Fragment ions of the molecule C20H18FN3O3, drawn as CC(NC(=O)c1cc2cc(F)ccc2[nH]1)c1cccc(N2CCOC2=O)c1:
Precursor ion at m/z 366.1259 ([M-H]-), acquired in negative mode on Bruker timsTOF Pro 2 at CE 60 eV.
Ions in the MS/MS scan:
# m/e	Intensity	assignment
116.0501	20	C8H6N-
134.0409	100	C8H5FN-
162.0553	11	C9H8NO2-
CCS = 198.0
